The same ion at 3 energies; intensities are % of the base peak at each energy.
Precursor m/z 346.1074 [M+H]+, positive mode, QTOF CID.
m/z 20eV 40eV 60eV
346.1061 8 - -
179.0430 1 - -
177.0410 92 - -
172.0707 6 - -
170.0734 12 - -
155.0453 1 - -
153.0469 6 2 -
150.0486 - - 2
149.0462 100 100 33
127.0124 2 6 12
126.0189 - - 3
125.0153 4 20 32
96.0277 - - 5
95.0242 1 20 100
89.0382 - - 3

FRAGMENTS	177.0410 C7H5N4O2+; 170.0734 C9H13ClN+; 149.0462 C6H5N4O+; 125.0153 C7H6Cl+
FORMULA	C16H16ClN5O2
SMILES	CC(Cc1cccc(Cl)c1)NC(=O)Cn1ncn2nccc2c1=O
NAME	N-[1-(3-chlorophenyl)propan-2-yl]-2-{4-oxo-4H,5H-pyrazolo[1,5-d][1,2,4]triazin-5-yl}acetamide
